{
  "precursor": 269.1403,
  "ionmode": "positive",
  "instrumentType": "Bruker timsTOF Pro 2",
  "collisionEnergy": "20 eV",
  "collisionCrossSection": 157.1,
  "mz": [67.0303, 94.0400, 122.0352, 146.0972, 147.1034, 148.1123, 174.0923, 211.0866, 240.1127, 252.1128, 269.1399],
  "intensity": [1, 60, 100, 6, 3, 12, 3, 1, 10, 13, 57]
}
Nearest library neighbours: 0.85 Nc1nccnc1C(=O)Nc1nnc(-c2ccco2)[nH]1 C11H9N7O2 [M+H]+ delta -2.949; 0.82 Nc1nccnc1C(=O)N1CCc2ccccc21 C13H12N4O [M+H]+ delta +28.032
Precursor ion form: [M+H]+
Formulas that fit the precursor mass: C15H16N4O (+2.3 ppm), C13H21N2O2P (-3.9 ppm), C12H22F2O2S (+8.1 ppm); 17 CHNOPSFCl formulas within 10 ppm
Anyone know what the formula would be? C15H16N4O
Calculated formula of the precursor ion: C15H17N4O+
Label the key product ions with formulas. 252.1128 C15H14N3O+, 240.1127 C14H14N3O+, 148.1123 C10H14N+, 122.0352 C5H4N3O+, 94.0400 C4H4N3+
What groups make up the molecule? amide; benzene ring
Which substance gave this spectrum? 3-(7-methyl-1,2,3,4-tetrahydroquinoline-1-carbonyl)pyrazin-2-amine
Putative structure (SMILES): Cc1ccc2c(c1)N(C(=O)c1nccnc1N)CCC2
